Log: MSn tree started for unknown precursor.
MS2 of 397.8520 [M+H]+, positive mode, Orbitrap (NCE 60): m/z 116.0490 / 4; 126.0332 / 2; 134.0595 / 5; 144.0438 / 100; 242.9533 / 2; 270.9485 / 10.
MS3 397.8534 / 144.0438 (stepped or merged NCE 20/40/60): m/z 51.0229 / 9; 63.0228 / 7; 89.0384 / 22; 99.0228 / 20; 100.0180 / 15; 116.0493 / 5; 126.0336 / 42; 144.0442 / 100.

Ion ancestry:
C9H6I2NO+, minus I2 gives C9H6NO+
1. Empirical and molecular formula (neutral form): C9H5I2NO
2. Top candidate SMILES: Oc1c(I)cc(I)c2cccnc12
3. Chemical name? iodoquinol
